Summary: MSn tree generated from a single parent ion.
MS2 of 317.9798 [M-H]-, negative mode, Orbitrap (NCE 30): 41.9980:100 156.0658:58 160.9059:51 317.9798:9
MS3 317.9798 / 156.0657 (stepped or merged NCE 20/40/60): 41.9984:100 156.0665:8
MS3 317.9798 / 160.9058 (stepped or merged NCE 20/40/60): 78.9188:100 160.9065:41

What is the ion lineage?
C11H13BrNO3S-, minus C4H3BrS gives C7H10NO3-
C11H13BrNO3S-, minus C7H11NO3 gives C4H2BrS-
1. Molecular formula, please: C11H14BrNO3S
2. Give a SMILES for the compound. O=C(NCC1(O)CCOCC1)c1cc(Br)cs1
